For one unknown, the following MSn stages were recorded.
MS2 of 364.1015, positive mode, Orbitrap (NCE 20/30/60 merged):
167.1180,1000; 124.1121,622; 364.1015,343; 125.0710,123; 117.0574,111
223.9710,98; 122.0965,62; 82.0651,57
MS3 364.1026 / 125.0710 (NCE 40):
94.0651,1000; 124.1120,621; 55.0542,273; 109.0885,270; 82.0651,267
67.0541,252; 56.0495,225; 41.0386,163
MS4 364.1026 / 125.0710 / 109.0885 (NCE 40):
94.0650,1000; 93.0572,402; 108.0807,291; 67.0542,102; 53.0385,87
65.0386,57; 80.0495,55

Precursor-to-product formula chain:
C17H23BrN3O+, minus C11H14BrN gives C6H9N2O+
adduct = [M+H]+
formula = C17H22BrN3O
smiles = CC1CN(C2CC2)CC1NC(=O)N1Cc2ccc(Br)cc2C1
